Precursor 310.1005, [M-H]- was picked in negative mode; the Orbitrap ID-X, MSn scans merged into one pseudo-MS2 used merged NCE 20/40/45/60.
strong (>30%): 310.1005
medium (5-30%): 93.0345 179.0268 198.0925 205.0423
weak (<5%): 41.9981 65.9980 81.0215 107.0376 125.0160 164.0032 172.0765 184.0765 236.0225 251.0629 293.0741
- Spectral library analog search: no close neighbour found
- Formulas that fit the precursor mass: C19H18ClNO (+0.3 ppm), C17H14FN3O2 (+2.5 ppm), C14H18ClF4N (+4.5 ppm), C11H16F3N3O4 (-4.9 ppm); 23 CHNOPSFCl formulas within 5 ppm
- Molecular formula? C19H18ClNO
- Precursor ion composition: C19H17ClNO-
- Fragmentation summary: 205.0423 C12H10ClO-; 198.0925 C13H12NO-; 179.0268 C10H8ClO-; 93.0345 C6H5O-; 65.9980 C3NO-
- Resolved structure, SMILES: O=C1C=C(NCc2ccccc2)CC(c2ccc(Cl)cc2)C1
